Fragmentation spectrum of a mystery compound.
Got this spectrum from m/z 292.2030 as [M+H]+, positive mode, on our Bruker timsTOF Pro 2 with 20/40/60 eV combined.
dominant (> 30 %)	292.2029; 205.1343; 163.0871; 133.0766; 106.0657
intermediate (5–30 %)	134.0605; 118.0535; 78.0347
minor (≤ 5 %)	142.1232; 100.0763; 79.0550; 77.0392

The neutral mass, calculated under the [M+H]+ assumption, is 292.2030 - 1.0073 = 291.1957 Da.
Candidate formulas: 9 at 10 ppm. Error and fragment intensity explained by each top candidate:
C16H25N3O2 +3.6 ppm, 93%
C11H26ClN7 +6.5 ppm, 28%
C9H22FN9O +8.9 ppm, 30%
Most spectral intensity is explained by C16H25N3O2; it sits at +3.6 ppm with RDBE 6.
Which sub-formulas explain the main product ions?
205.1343 C12H17N2O+, loss of morpholine (C4H9NO)
163.0871 C9H11N2O+, loss of C7H15NO
134.0605 C8H8NO+, loss of C8H18N2O
133.0766 C8H9N2+, loss of C8H17NO2
118.0535 C7H6N2+, loss of C9H20NO2
106.0657 C7H8N+, loss of C9H18N2O2
100.0763 C5H10NO+, loss of C11H16N2O; methylene-morpholinium
78.0347 C5H4N+, loss of C11H22N2O2
77.0392 C6H5+, loss of C10H21N3O2
Possible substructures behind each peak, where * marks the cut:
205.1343 *CC(C)CNC(=O)c1ncccc1CC
163.0871 *CNC(=O)c1ncccc1CC
134.0605 *C(=O)c1ncccc1CC
106.0657 *c1ncccc1CC
Structure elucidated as CCc1cccnc1C(=O)NCC(C)CN1CCOCC1; its formula is C16H25N3O2.
